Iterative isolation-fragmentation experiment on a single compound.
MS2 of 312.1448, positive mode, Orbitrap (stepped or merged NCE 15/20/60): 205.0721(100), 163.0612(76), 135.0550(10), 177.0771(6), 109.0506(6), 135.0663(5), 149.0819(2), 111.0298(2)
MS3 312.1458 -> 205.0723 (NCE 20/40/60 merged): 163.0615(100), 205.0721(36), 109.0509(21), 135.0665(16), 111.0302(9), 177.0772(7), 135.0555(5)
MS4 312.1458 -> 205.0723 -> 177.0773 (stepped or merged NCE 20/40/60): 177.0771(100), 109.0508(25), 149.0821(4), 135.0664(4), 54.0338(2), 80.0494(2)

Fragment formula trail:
C16H18N5O2+ -(C7H9N)-> C9H9N4O2+ -(CO)-> C8H9N4O+
Precursor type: [M+H]+
Formula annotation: C16H17N5O2
Proposed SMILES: Cc1ccc(NC(=O)CCc2c(C)nc3nc[nH]n3c2=O)cc1
